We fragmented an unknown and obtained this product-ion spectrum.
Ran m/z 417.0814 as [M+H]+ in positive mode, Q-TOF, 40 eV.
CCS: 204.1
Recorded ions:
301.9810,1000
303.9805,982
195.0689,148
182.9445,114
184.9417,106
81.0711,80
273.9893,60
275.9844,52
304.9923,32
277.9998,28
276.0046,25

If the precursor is [M+H]+, then M = 417.0814 - 1.0073 = 416.0741 Da.
The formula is C20H21BrN2O3 (+1.4 ppm, RDBE 11).
Assigned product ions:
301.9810 C14H9BrNO2+, loss of C6H13NO
273.9893 C13H9BrNO+, loss of C7H13NO2
195.0689 C13H9NO+, loss of C7H13BrNO2
182.9445 C7H4BrO+, loss of C13H18N2O2
81.0711 C6H9+, loss of C14H13BrN2O3
Give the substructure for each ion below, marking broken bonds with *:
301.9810 *C(=O)c1cccc(NC(=O)c2cccc(Br)c2)c1
273.9893 *c1cccc(NC(=O)c2cccc(Br)c2)c1
195.0689 *c1cccc(NC(=O)c2cccc(*)c2)c1
182.9445 *C(=O)c1cccc(Br)c1
Final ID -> O=C(Nc1cccc(C(=O)NC2CCC(O)CC2)c1)c1cccc(Br)c1 | C20H21BrN2O3
